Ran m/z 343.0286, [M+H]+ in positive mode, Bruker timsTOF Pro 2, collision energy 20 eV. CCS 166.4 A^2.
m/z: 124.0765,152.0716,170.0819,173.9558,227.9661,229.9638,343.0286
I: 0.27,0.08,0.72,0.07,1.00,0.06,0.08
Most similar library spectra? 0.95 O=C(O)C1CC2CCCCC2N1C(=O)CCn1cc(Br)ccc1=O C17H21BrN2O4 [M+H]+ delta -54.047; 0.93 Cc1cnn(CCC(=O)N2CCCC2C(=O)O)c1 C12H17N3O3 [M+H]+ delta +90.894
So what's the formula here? C13H15BrN2O4
Key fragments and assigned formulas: 227.9661 C8H7BrNO2+; 173.9558 C5H5BrNO+; 170.0819 C8H12NO3+; 152.0716 C8H10NO2+; 124.0765 C7H10NO+
Proposed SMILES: O=C(CCn1cc(Br)ccc1=O)N1CCCC1C(=O)O
